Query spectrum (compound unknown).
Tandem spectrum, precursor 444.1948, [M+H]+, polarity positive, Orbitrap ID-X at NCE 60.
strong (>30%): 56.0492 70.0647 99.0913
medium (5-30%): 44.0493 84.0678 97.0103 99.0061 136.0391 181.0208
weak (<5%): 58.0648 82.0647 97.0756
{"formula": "C21H23F2N7O2", "smiles": "Fc1ccc(-n2nnnc2CN2CCN(C(=O)Nc3ccccc3OCC)CC2)cc1F"}
